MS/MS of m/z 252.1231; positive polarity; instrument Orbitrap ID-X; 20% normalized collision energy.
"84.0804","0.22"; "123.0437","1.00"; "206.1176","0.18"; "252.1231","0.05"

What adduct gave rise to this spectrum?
[M+H]+
Formula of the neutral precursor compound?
C13H17NO4
Which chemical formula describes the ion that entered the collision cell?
C13H18NO4+
MS2 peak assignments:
206.1176 C12H16NO2+, 123.0437 C7H7O2+, 84.0804 C5H10N+
Propose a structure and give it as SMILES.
Cc1cc(C)c(C(=O)N2CCCCC2C(=O)O)o1
